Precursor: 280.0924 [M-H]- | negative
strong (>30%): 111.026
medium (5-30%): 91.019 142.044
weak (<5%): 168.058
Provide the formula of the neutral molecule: C13H16FN3OS. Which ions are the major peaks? 142.044 C5H8N3S-; 111.026 C6H4FO-; 91.019 C6H3O-. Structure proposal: CC(C)c1nnc(SCCOc2ccc(F)cc2)[nH]1. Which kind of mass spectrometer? Bruker timsTOF Pro 2. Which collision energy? 40 eV. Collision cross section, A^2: 165.3.
